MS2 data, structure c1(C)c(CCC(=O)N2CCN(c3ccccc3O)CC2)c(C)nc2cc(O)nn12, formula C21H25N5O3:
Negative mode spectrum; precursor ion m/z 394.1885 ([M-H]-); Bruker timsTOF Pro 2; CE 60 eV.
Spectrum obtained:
low (below 5%): m/z 98.036	133.054	151.088 [C8H11N2O-]	175.075
mid (5-30%): m/z 93.035 [C6H5O-]	118.030 [C7H4NO-]	120.045 [C7H6NO-]	132.046 [C8H6NO-]	161.072 [C9H9N2O-]	162.067 [C8H8N3O-]	174.068 [C9H8N3O-]	190.098 [C10H12N3O-]
high (above 30% of base peak): m/z 107.038	108.045 [C6H6NO-]	134.062 [C8H8NO-]	177.103 [C10H13N2O-]
